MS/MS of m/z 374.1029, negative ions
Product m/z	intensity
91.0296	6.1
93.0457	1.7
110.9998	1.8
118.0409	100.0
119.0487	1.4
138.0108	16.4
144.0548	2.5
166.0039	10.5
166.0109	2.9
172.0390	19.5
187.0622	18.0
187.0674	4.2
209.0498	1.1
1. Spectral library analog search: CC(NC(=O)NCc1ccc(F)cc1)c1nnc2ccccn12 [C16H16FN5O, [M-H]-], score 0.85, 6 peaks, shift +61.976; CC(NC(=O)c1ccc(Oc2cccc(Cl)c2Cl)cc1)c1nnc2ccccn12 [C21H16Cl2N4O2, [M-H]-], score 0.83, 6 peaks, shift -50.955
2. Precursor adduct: [M+HCOO]-
3. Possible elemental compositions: C12H25FNO2PS2 (-0.4 ppm), C16H16ClN5O (+1.1 ppm), C13H16FN3O6 (+7.2 ppm), C13H19F4NO2S (-7.8 ppm), C12H22Cl2FN3O2 (-7.9 ppm); 63 CHNOPSFCl formulas within 10 ppm
4. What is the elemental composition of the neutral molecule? C16H16ClN5O
5. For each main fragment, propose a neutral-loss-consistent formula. 187.0622 C9H7N4O-; 138.0108 C7H5ClN-; 118.0409 C6H4N3-
6. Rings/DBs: 11
7. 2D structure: CC(NC(=O)NCc1ccc(Cl)cc1)c1nnc2ccccn12
8. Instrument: Bruker timsTOF Pro 2
9. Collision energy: 40 eV
10. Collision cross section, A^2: 184.7
